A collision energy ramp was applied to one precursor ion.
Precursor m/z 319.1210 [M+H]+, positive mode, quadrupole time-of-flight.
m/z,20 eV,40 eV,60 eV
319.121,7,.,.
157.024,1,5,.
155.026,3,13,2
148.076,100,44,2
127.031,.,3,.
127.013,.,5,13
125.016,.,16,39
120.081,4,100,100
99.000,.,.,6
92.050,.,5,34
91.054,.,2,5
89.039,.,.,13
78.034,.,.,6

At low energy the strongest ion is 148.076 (C9H10NO+), but at high energy 120.081 (C8H10N+) outgrows it.
1. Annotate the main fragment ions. 155.026 C8H8ClO+; 148.076 C9H10NO+; 125.016 C7H6Cl+; 120.081 C8H10N+; 92.050 C6H6N+; 89.039 C7H5+
2. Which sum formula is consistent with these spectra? C17H19ClN2O2
3. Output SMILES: Clc1cccc(OC)c1CNC(=O)CCCc1ccccn1
